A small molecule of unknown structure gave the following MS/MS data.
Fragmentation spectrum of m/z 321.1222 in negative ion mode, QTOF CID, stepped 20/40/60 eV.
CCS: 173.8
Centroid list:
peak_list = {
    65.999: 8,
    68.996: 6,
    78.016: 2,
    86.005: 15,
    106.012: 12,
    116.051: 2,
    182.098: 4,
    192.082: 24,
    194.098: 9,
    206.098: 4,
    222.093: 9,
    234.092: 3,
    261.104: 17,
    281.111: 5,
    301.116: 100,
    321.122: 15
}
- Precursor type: [M-H]-
- Observed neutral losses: FH (hydrogen fluoride) to 301.116
- Formula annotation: C17H17F3N2O
- Top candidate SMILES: O=C(CNc1ccccc1Cc1ccccc1)NCC(F)(F)F
- Title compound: 2-[(2-benzylphenyl)amino]-N-(2,2,2-trifluoroethyl)acetamide
